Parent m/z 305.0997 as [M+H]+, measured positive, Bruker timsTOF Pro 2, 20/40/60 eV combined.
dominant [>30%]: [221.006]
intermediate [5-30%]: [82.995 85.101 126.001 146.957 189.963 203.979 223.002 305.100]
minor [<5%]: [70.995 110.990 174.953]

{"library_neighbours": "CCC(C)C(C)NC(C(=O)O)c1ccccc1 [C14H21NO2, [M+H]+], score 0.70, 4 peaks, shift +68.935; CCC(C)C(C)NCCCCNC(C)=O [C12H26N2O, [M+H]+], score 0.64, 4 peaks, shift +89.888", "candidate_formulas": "C10H21ClO8 (-0.2 ppm), C8H17FN2O9 (+2.0 ppm), C12H20N2O3S2 (+2.9 ppm), C8H18ClFN4O5 (-8.4 ppm), C14H16ClF3N2 (-9.8 ppm); 56 CHNOPSFCl formulas within 10 ppm", "formula": "C12H20N2O3S2", "smiles": "CNS(=O)(=O)c1csc(C(=O)NC(C)C(C)(C)C)c1"}
